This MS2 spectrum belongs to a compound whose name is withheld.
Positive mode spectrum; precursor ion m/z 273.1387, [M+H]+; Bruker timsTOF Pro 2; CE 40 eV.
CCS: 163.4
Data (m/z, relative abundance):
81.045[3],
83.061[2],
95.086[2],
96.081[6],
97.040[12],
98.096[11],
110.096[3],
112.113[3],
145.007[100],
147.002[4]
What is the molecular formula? C11H20N4O2S
Suggested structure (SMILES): CC1CCCN(S(=O)(=O)c2cnn(C)c2)C1CN
